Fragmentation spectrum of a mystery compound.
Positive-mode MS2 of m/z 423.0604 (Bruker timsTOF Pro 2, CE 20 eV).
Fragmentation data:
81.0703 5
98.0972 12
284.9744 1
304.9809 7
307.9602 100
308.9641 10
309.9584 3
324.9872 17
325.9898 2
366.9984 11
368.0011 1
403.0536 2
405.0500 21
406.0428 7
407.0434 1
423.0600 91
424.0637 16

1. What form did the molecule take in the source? [M+H]+
2. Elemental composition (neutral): C16H15Cl2F3N4O2
3. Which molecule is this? 1-(3,5-dichloropyridin-2-yl)-N-(1-hydroxyhex-4-en-2-yl)-5-(trifluoromethyl)-1H-pyrazole-4-carboxamide
4. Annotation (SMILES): CC=CCC(CO)NC(=O)c1cnn(-c2ncc(Cl)cc2Cl)c1C(F)(F)F
